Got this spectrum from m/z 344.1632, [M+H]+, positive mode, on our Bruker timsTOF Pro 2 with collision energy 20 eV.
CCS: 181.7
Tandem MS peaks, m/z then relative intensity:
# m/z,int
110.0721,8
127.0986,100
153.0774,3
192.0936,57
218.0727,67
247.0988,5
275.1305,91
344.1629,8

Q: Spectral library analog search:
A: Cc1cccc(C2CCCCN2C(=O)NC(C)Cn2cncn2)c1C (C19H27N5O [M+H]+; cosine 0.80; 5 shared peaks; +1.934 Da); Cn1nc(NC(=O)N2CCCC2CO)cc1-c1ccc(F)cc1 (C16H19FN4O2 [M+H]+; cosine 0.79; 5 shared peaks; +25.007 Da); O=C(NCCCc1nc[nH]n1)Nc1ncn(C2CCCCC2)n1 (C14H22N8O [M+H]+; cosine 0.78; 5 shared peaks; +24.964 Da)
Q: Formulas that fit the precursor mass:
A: C18H21F4NO (0.0 ppm), C16H18FN7O (+0.7 ppm), C15H25N3O4S (-1.9 ppm), C14H30ClNO4S (-7.2 ppm), C13H22FN7OS (-9.1 ppm); 51 CHNOPSFCl formulas within 10 ppm
Q: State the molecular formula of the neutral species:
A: C16H18FN7O
Q: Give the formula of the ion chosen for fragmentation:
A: C16H19FN7O+
Q: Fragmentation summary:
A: 275.1305 C14H16FN4O+, 247.0988 C12H12FN4O+, 218.0727 C11H9FN3O+, 192.0936 C10H11FN3+, 127.0986 C5H11N4+
Q: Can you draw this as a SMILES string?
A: Cc1cc(NC(=O)NCCCn2ccnn2)nn1-c1cccc(F)c1
